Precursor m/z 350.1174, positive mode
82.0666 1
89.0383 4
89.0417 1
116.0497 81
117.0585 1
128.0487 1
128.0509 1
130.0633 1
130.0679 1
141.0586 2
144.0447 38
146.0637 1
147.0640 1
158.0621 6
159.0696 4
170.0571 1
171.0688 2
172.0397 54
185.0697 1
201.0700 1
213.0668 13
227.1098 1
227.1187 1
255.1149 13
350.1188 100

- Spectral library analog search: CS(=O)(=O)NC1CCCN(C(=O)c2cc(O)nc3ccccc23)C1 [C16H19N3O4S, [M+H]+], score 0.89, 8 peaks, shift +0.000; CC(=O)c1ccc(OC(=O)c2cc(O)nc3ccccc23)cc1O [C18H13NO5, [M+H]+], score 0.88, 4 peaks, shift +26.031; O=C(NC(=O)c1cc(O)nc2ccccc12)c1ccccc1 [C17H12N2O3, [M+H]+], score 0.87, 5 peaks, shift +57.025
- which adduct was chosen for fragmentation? [M+H]+
- What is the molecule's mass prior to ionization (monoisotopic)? 349.1096
- Composition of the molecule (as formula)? C16H19N3O4S
- What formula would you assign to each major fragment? 213.0668 C12H9N2O2+, 172.0397 C10H6NO2+, 144.0447 C9H6NO+, 116.0497 C8H6N+
- Any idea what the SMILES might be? CS(=O)(=O)NC1CCN(C(=O)c2cc(O)nc3ccccc23)CC1
- MS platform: Bruker timsTOF Pro 2
- CE: 20/40/60 eV combined
- Collision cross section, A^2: 172.8
